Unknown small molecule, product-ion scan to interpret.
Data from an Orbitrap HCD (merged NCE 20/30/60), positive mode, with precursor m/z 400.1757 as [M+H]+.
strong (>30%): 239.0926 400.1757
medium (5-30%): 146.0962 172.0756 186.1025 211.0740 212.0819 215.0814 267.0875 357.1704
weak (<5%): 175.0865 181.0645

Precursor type [M+H]+; M(neutral) = 400.1757 - 1.0073 = 399.1684 Da.
Tolerance 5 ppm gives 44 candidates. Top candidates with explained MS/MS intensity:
C18H22ClN9 -0.6 ppm, 84%
C23H21N5O2 -2.8 ppm, 100%
C14H23FN9O2P -3.0 ppm, 100%
C15H23ClFN9O -3.5 ppm, 98%
Tied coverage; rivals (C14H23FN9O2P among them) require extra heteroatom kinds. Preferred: C23H21N5O2, -2.8 ppm, RDBE 16.
Can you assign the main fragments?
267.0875 C14H11N4O2+, loss of C9H11N
239.0926 C13H11N4O+, loss of C10H11NO
172.0756 C11H10NO+, loss of C12H12N4O
146.0962 C10H12N+, loss of C13H10N4O2
Hence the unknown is Cc1nc(-c2ccccc2)cc2nn(CC(=O)N3CCCc4ccccc43)c(=O)n12, corresponding to C23H21N5O2.
